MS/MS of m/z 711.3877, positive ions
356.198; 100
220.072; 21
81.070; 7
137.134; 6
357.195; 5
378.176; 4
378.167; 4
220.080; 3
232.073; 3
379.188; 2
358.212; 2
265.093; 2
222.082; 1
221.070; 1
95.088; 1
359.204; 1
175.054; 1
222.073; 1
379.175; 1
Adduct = [2M+H]+
Neutral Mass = 355.1896
Formula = C20H25N3O3
Smiles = CC1CCN(C(=O)COc2nnc(-c3ccccc3)o2)C2CCCCC12
Instrument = Bruker timsTOF Pro 2
Collision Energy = 40 eV
Ccs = 270.4
